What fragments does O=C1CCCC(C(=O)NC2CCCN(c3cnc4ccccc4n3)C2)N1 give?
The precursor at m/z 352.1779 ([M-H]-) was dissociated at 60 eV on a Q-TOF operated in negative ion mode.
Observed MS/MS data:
ProductMz = 96.045; 102.036; 117.046; 123.055; 144.057; 158.073
height = 144; 24; 121; 25; 1000; 152
annotation = C5H6NO-; -; -; C6H7N2O-; C8H6N3-; C9H8N3-
